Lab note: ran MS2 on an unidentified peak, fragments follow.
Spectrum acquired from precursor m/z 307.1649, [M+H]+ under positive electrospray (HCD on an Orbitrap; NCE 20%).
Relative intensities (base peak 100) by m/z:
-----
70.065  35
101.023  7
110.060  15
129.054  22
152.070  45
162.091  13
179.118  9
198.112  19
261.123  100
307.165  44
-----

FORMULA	C16H22N2O4
SMILES	CCOC(=O)CCC(=O)N1CCC(Oc2ccc(C)cn2)C1
